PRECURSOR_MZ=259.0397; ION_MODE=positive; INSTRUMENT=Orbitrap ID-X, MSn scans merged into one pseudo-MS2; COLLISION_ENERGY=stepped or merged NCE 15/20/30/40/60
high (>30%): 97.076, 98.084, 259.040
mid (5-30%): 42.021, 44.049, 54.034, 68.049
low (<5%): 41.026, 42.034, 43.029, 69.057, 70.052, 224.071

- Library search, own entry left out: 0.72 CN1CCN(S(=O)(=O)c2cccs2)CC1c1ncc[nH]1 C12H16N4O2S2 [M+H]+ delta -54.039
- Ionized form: [M+H]+
- Possible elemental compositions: C6H11FN2O6S (+0.9 ppm), C11H12Cl2N2O (-0.9 ppm), C7H13ClFN2O3P (-4.7 ppm); 19 CHNOPSFCl formulas within 5 ppm
- What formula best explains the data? C11H12Cl2N2O
- What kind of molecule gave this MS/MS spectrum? Benzene and substituted derivatives / Halobenzenes
- Contained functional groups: benzene ring, aryl chloride
- Putative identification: Lofexidine
- Structure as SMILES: CC(Oc1c(Cl)cccc1Cl)C1=NCCN1
